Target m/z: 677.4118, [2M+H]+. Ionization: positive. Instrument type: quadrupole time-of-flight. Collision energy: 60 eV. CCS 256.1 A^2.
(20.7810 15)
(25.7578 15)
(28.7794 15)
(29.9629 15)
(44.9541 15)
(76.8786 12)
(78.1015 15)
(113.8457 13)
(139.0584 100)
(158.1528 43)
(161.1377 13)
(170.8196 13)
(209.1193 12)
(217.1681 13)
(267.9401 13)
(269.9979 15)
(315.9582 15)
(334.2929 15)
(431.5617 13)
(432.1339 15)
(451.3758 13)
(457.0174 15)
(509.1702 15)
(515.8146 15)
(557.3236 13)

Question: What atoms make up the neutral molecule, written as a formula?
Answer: C18H30N2O2S
Question: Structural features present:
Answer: urea; thiophene
Question: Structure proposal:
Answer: Cc1ccc(CC(C)NC(=O)NC2CCOC(C(C)(C)C)C2)s1
